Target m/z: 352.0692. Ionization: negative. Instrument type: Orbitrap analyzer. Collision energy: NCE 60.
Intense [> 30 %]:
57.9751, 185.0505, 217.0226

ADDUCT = [M+Cl]-
FORMULA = C16H16FN3OS
SMILES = CC(C)(C)NC(=O)c1csc2nc(-c3ccc(F)cc3)cn12
